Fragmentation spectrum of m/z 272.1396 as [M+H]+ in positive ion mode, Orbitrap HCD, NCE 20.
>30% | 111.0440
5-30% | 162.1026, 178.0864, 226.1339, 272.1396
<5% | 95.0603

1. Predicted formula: C15H17N3O2
2. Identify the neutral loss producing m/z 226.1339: CH2O2
3. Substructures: amide; benzene ring; imidazole
4. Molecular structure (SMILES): CC1=C(C(=O)N(C)Cc2nc3ccccc3[nH]2)CCO1
